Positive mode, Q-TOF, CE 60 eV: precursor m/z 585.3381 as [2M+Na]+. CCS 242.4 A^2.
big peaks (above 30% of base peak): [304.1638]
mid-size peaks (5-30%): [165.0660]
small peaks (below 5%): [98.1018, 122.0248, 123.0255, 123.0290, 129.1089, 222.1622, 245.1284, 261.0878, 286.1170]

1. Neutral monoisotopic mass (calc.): 281.1739
2. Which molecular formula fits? C14H23N3O3
3. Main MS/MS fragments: 304.1638 C14H23N3NaO3+; 165.0660 C8H9N2O2+; 122.0248 C6H4NO2+
4. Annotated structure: COC(C(=O)N1CCCOC(C)(C)C1)c1cnn(C)c1
5. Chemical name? 1-(2,2-dimethyl-1,4-oxazepan-4-yl)-2-methoxy-2-(1-methyl-1H-pyrazol-4-yl)ethan-1-one
